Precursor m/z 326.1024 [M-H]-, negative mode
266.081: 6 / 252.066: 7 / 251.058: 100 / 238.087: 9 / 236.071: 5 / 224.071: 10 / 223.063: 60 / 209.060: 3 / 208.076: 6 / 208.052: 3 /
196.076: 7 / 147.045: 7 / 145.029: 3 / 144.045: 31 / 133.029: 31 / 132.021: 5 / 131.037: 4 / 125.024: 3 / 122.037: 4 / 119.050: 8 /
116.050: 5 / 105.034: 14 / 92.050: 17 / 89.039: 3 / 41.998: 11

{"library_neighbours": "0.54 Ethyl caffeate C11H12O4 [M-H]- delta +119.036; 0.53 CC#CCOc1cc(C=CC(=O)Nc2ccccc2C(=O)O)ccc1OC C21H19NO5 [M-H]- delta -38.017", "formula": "C18H17NO5", "diagnostic_ions": "41.998 = cyanate", "smiles": "c1(C(=O)O)ccccc1NC(=O)C=Cc1ccc(OC)c(OC)c1", "name": "tranilast", "instrument": "Orbitrap ID-X", "collision_energy": "60% (normalized)"}
